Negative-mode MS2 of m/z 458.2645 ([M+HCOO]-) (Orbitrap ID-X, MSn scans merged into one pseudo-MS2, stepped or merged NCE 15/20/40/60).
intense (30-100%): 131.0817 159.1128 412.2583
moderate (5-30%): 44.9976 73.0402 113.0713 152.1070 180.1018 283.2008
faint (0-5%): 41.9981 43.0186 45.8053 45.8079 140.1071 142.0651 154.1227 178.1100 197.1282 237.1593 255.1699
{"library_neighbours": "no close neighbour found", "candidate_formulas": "C14H33F2N9O3 (-2.8 ppm), C22H37F2N3S (-3.2 ppm), C24H35N3O3 (-3.7 ppm); 22 CHNOPSFCl formulas within 5 ppm", "formula": "C24H35N3O3", "fragments": "412.2583 C24H34N3O3-; 283.2008 C15H27N2O3-; 180.1018 C10H14NO2-; 159.1128 C7H15N2O2-; 152.1070 C9H14NO-", "smiles": "CCOCCCNC(=O)C(Cc1c[nH]c2ccccc12)NC(=O)C1CCC(C)CC1", "name": "N-(3-ETHOXYPROPYL)-3-(1H-INDOL-3-YL)-2-[(4-METHYLCYCLOHEXYL)FORMAMIDO]PROPANAMIDE"}
